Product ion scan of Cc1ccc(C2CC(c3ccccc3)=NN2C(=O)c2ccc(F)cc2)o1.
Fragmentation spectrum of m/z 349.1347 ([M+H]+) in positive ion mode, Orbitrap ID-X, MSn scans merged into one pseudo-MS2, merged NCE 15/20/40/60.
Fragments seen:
dominant (30-100%): 75.0229 [C6H3+]; 113.0396; 123.0239 [C7H4FO+]; 123.0349; 267.0929 [C16H12FN2O+]. intermediate (5-30%): 74.0150 [C6H2+]; 95.0291 [C6H4F+]; 349.1351 [C21H18FN2O2+]. minor (0-5%): 53.0022; 65.0385 [C5H5+].
